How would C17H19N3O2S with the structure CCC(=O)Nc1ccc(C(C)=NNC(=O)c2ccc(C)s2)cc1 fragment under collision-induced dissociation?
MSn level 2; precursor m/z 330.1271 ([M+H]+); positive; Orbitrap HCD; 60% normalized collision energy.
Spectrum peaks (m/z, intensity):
strong (>30%): 65.0382 133.0757 [C8H9N2+] 148.0753 [C9H10NO+] 189.1021 [C11H13N2O+] 134.0597 [C8H8NO+] 93.0331 125.0052 [C6H5OS+]
medium (5-30%): 92.0490 [C6H6N+] 94.0647 [C6H8N+] 120.0804 [C8H10N+] 118.0647 [C8H8N+] 110.0596 57.0332 [C3H5O+] 106.0647 [C7H8N+] 91.0538 55.0175 [C3H3O+] 93.0695 103.0538 [C8H7+] 121.0392 120.0440 [C7H6NO+]
